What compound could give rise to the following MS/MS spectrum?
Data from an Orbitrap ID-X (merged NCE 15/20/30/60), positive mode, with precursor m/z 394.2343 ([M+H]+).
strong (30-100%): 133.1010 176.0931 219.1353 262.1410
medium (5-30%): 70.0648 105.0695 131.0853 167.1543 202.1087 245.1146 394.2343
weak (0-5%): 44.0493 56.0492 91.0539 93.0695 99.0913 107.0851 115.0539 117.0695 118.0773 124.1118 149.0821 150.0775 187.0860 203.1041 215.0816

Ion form [M+H]+; neutral M computed as 394.2343 - 1.0073 = 393.2270.
Candidates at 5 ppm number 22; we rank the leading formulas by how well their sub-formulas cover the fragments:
C21H27N7O -1.7 ppm, 100%
C18H28FN7O2 -4.6 ppm, 100%
C23H30F3NO -2.4 ppm, 78%
C21H35N3S2 -0.6 ppm, 73%
C20H31N3O5 +1.7 ppm, 66%
Tied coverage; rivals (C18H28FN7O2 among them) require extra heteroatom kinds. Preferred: C21H27N7O, -1.7 ppm, RDBE 12.
Proposed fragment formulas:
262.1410 C11H16N7O+, loss of C10H12
245.1146 C11H13N6O+, loss of C10H15N
219.1353 C10H15N6+, loss of C11H13NO
202.1087 C10H12N5+, loss of C11H16N2O
176.0931 C8H10N5+, loss of C13H18N2O
133.1010 C10H13+, loss of C11H15N7O
131.0853 C10H11+, loss of C11H17N7O
105.0695 C8H9+, loss of C13H19N7O
70.0648 C4H8N+, loss of C17H20N6O
Fragmentation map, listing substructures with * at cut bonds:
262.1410 *NC(=O)N1CCN(c2ncnc3c2cnn3C)CC1
245.1146 *C(=O)N1CCN(c2ncnc3c2cnn3C)CC1
219.1353 *N1CCN(c2ncnc3c2cnn3C)CC1
202.1087 *CCN(CC*)c1ncnc2c1cnn2C
Taken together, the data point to Cc1cc(C)cc(C(C)NC(=O)N2CCN(c3ncnc4c3cnn4C)CC2)c1 (C21H27N7O).
The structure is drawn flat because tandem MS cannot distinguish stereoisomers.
